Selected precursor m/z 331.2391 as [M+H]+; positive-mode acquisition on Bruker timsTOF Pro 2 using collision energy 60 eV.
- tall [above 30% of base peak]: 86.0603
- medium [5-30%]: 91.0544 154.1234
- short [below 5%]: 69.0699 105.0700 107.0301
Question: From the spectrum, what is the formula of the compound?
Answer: C20H30N2O2
Question: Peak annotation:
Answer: 154.1234 C9H16NO+; 91.0544 C7H7+; 86.0603 C4H8NO+
Question: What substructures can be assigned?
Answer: amide, tertiary amine, benzene ring, morpholine
Question: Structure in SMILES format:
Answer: CC(C)(CNC(=O)C1COCCN1C1CCCC1)c1ccccc1
